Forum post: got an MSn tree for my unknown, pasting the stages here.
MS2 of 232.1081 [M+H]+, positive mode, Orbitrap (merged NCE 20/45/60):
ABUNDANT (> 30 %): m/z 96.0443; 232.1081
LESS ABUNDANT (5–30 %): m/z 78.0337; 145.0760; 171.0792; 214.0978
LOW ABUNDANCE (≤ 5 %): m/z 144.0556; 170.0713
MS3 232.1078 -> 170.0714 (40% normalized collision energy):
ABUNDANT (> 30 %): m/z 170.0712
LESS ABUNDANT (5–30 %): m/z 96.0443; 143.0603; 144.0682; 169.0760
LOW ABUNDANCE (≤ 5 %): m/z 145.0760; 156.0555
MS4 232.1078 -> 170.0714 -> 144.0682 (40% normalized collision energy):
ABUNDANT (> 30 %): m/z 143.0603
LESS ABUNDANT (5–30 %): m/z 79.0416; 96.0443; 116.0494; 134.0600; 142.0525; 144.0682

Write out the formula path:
C12H14N3O2+ -(C2H6O2)-> C10H8N3+ -(CN)-> C9H8N2+
What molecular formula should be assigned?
C12H13N3O2
Q: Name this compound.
5-(propan-2-yl)-1-(pyridin-2-yl)-1H-pyrazole-3-carboxylic acid
Tentative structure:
CC(C)c1cc(C(=O)O)nn1-c1ccccn1
